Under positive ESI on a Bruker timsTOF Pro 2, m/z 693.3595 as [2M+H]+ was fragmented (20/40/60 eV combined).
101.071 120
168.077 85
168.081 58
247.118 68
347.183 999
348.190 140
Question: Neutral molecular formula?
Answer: C16H22N6O3
Question: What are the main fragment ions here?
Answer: 347.183 C16H23N6O3+, 168.077 C7H10N3O2+, 101.071 C4H9N2O+
Question: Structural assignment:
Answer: C1CN(c2c(C#N)c(=O)n(C)c(=O)n2C)CCC1N1CCN(C)C1=O
